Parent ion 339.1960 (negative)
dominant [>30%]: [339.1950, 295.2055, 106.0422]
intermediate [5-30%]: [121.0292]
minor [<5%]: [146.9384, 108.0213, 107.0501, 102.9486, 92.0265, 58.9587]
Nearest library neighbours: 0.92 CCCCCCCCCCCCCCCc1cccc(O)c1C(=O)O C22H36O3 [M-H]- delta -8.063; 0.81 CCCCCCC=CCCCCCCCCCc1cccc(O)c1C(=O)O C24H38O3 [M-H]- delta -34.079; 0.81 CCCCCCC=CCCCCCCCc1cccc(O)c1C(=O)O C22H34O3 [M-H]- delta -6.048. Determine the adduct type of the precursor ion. [M-H]-. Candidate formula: C22H28O3. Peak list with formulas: 295.2055 C21H27O-; 121.0292 C7H5O2-; 106.0422 C7H6O-; 92.0265 C6H4O-. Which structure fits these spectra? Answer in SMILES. CCCCCCCc1ccc(CCc2cccc(O)c2C(=O)O)cc1. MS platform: Orbitrap ID-X, MSn scans merged into one pseudo-MS2. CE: NCE 20/30/40/60 merged.
